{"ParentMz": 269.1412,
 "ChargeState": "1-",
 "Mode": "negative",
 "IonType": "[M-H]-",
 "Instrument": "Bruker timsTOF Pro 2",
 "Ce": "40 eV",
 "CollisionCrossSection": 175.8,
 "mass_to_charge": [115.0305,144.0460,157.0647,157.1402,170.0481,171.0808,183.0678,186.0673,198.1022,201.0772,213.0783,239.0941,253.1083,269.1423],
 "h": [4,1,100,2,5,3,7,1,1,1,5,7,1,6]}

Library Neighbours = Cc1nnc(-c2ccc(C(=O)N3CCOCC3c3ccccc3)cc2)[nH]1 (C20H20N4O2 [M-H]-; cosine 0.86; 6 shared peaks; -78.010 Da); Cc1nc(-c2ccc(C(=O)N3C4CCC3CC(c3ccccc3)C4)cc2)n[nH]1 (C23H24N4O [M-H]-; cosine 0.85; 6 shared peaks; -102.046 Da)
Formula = C15H18N4O
Smiles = Cc1nnc(-c2ccc(C(=O)NC3CC3(C)C)cc2)[nH]1
